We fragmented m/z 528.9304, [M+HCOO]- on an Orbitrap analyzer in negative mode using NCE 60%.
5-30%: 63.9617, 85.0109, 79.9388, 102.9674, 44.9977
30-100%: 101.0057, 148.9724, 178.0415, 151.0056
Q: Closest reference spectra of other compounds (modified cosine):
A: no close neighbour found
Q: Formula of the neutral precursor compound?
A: C18H14BrClN2O3S2
Q: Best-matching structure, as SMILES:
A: O=C(N=C1SC2CS(=O)(=O)CC2N1c1ccc(Cl)cc1)c1ccc(Br)cc1
